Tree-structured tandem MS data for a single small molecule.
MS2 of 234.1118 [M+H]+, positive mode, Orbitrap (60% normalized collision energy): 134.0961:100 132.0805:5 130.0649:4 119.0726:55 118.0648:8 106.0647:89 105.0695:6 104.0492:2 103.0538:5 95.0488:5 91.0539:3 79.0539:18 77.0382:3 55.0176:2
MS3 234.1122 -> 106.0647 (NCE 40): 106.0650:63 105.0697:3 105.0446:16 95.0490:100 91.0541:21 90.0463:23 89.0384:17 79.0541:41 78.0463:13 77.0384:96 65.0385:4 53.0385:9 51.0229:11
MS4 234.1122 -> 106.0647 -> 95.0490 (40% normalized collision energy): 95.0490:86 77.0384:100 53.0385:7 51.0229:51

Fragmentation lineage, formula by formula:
C13H16NO3+ -(C6H8O3)-> C7H8N+
Formula	C13H15NO3
Smiles	CCc1ccccc1N1CC(C(=O)O)CC1=O
Name	1-(2-ethylphenyl)-5-oxopyrrolidine-3-carboxylic acid
